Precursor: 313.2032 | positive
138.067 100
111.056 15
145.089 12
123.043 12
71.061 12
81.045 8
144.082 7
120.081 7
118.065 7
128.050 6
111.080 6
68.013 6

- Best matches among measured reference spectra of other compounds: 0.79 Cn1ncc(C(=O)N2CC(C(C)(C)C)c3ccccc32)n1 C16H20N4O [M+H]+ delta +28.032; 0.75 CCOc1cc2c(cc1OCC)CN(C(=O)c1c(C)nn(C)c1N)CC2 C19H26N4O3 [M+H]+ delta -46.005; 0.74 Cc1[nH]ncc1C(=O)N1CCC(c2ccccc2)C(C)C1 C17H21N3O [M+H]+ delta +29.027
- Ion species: [M+H]+
- Which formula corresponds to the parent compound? C18H24N4O
- Rings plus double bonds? 9
- Proposed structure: N1(C(=O)c2c(C)nn(C)c2N)CC(C(C)(C)C)c2ccccc21
- Instrument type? Bruker timsTOF Pro 2
- Collision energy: 60 eV
- Collision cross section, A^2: 178.6
